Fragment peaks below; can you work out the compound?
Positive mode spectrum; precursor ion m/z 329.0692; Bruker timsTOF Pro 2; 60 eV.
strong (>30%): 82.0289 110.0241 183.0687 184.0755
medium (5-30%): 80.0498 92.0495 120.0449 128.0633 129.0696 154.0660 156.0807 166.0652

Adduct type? [M+H]+. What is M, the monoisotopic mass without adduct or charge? 328.0615. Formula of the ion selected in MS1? C17H14ClN2O3+. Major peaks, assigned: 184.0755 C12H10NO+, 156.0807 C11H10N+, 154.0660 C11H8N+, 110.0241 C5H4NO2+, 82.0289 C4H4NO+. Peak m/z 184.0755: C12H10NO+. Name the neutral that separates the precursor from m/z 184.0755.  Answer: C5H4ClNO2. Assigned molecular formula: C17H13ClN2O3. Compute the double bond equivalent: 12. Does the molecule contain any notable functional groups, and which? amide, benzene ring, aryl chloride. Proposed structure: Cc1cc(C(=O)Nc2ccccc2Oc2ccccc2Cl)on1.
